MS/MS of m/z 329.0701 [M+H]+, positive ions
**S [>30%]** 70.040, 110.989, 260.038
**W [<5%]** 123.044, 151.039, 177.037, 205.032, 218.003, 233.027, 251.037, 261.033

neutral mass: 328.0630
formula: C15H12N4O3S
smiles: COc1cc(C=Nn2cnnc2)ccc1OC(=O)c1cccs1
instrument: Orbitrap ID-X
collision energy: NCE 30
